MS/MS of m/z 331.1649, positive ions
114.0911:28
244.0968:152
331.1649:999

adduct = [M+H]+
formula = C18H22N2O4
fragments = 244.0968 C14H14NO3+
smiles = CC(=O)C1=C(O)C(=O)N(CCN2CCOCC2)C1c1ccccc1
instrument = Orbitrap ID-X
collision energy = NCE 20%
